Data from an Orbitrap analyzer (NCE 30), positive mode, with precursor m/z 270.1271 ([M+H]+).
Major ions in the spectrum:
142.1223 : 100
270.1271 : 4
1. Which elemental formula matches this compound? C12H19N3O2S
2. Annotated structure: CC(C(=O)Nc1nccs1)N1CCC(CO)CC1
